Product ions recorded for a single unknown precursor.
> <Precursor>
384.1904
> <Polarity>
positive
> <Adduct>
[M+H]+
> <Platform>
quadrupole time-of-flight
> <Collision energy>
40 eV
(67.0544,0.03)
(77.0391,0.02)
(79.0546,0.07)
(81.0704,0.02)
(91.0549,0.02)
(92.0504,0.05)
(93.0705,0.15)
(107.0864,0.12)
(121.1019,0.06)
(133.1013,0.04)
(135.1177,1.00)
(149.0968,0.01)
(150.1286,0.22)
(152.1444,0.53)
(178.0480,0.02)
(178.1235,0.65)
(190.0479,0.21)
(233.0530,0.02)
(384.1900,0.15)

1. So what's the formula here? C19H24F3N3O2
2. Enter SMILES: O=C(NCc1cccnc1OCC(F)(F)F)N1CC2CC3CC(C2)CC1C3
